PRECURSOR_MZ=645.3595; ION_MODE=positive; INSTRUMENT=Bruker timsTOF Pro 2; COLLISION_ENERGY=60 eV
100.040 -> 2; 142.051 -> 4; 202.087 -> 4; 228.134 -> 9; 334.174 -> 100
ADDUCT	[2M+Na]+
NEUTRAL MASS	311.1845
FORMULA	C15H25N3O4
PRECURSOR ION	C30H50N6NaO8+
FRAGMENTS	334.174 C15H25N3NaO4+, 228.134 C10H18N3O3+, 142.051 C6H8NO3+
RDBE	5
SMILES	N1(C(=O)CCN2CCOC2=O)CCN(C(=O)C(C)(C)C)CC1
